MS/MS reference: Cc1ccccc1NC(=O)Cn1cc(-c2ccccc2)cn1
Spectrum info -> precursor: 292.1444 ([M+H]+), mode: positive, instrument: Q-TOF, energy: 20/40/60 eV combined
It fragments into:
77.0388 24
91.0542 5
103.0546 10
104.0519 3
117.0574 3
120.0810 12
128.0512 14
130.0654 30
140.0496 11
145.0764 5
157.0764 100
292.1449 44
Ion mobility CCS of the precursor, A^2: 172.1
